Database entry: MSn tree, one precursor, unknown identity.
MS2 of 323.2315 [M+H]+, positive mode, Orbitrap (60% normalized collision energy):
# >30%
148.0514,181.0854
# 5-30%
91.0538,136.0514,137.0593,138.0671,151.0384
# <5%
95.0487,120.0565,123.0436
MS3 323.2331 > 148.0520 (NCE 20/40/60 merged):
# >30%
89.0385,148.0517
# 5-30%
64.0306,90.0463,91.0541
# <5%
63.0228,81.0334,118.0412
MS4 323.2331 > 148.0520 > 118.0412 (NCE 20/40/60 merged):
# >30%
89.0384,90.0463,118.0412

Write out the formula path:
C18H31N2O3+ -(C9H23N2O)-> C9H8O2+ -(CH2O)-> C8H6O+
{"formula": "C18H30N2O3", "name": "1-(butan-2-yl)-4-(3,4,5-trimethoxybenzyl)piperazine", "smiles": "CCC(C)N1CCN(Cc2cc(OC)c(OC)c(OC)c2)CC1"}
